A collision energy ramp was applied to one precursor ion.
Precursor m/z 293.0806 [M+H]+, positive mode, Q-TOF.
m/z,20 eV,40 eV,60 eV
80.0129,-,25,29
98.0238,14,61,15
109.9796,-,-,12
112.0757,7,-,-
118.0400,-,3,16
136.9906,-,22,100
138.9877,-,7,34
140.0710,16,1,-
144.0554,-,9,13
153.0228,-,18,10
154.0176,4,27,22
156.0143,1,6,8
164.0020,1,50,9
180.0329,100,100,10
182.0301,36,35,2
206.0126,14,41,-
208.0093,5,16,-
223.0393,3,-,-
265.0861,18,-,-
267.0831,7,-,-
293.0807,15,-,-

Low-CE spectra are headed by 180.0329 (C8H7ClN3+); high-CE spectra are headed by 136.9906 (C6H2ClN2+).
What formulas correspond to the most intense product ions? 265.0861 C12H14ClN4O+, 206.0126 C9H5ClN3O+, 180.0329 C8H7ClN3+, 164.0020 C7H3ClN3+, 154.0176 C6H5ClN3+, 153.0228 C7H6ClN2+, 144.0554 C8H6N3+, 140.0710 C7H10NO2+. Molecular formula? C13H13ClN4O2. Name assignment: 5-chloro-6-{[2,5-dioxo-1-(propan-2-yl)pyrrolidin-3-yl]amino}pyridine-3-carbonitrile. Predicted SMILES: CC(C)N1C(=O)CC(Nc2ncc(C#N)cc2Cl)C1=O.
